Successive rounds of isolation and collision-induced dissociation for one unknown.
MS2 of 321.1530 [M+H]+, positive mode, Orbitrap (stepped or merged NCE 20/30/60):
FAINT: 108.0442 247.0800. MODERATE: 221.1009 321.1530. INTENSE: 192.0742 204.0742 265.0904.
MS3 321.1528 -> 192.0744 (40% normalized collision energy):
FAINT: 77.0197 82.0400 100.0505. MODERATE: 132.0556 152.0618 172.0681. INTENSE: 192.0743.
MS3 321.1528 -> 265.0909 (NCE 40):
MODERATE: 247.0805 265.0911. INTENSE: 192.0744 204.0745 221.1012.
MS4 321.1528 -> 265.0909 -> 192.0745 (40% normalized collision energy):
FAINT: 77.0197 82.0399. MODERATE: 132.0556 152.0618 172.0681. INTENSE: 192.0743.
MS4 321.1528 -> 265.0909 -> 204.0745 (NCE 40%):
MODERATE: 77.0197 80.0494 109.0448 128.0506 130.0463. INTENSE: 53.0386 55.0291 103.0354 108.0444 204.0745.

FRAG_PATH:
C13H20F3N4O2+ -(C6H11NO2)-> C7H9F3N3+
C13H20F3N4O2+ -(C4H8)-> C9H12F3N4O2+ -(C2H3NO2)-> C7H9F3N3+
C13H20F3N4O2+ -(C4H8)-> C9H12F3N4O2+ -(CH3NO2)-> C8H9F3N3+
formula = C13H19F3N4O2
smiles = C1Cc2nnc(CNC(=O)OC(C)(C)C)n2CC1C(F)(F)F
